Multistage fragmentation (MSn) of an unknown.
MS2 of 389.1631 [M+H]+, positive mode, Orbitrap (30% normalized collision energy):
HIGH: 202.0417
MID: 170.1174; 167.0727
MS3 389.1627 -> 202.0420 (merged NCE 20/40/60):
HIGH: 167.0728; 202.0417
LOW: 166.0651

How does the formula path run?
C21H26ClN2O3+ -(C9H17NO3)-> C12H9ClN+
{"formula": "C21H25ClN2O3", "class": "Benzene and substituted derivatives / Benzylethers", "name": "Bepotastine", "smiles": "c1(C(OC2CCN(CCCC(=O)O)CC2)c2ccc(Cl)cc2)ccccn1"}
